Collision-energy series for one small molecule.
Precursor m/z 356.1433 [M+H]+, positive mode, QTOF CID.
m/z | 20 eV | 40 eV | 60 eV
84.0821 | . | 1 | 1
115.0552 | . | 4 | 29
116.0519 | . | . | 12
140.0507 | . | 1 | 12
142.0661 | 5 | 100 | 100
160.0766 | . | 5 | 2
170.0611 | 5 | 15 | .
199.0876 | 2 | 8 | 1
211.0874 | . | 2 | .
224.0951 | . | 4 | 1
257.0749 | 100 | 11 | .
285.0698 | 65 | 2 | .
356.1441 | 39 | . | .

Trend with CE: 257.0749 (C14H13N2OS+) dominant early, 142.0661 (C10H8N+) dominant late.
Fragments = 285.0698 C15H13N2O2S+; 257.0749 C14H13N2OS+; 170.0611 C11H8NO+; 142.0661 C10H8N+; 140.0507 C10H6N+; 116.0519 C5H10NS+
Formula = C19H21N3O2S
Smiles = Cc1cc(C(=O)N2CSCC2C(=O)N2CCCC2)nc2ccccc12
